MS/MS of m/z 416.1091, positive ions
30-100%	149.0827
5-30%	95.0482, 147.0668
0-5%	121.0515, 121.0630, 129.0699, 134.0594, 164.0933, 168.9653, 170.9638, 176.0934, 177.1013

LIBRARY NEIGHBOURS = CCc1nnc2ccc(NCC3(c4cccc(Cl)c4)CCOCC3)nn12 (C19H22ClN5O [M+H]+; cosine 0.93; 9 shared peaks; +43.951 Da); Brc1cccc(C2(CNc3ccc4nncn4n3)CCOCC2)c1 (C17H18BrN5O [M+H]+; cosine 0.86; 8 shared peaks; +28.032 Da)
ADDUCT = [M+H]+
NEUTRAL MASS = 415.1008
FORMULA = C19H22BrN5O
SMILES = c1(NCC2(c3cccc(Br)c3)CCOCC2)ccc2nnc(CC)n2n1
INSTRUMENT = Bruker timsTOF Pro 2
COLLISION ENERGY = 60 eV
CCS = 188.7
